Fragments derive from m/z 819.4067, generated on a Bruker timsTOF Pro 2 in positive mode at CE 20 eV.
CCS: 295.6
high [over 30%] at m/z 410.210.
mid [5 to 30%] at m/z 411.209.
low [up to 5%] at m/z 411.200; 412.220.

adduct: [2M+H]+
formula: C23H27N3O4
precursor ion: C46H55N6O8+
